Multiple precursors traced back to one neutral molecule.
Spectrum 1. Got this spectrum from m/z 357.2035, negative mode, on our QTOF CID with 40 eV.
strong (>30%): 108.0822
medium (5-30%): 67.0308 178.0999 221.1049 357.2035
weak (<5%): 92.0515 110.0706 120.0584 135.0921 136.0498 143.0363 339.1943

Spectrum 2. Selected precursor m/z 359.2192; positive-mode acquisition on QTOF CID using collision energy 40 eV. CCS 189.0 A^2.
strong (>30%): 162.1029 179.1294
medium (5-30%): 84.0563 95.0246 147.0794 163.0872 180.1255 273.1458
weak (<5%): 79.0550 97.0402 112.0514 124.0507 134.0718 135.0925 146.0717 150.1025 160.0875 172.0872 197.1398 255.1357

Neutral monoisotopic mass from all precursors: 358.2108 from 357.2035 as [M-H]-, 358.2119 from 359.2192 as [M+H]+.
Formula: C18H26N6O2
Fragments: from the [M+H]+ precursor, 273.1458 C13H17N6O+, 179.1294 C9H15N4+, 163.0872 C9H11N2O+, 162.1029 C9H12N3+, 95.0246 C4H3N2O+
Smiles: Cn1cnnc1C1CC(O)C(CNC(=O)c2ccnn2CC2CCC2)C1
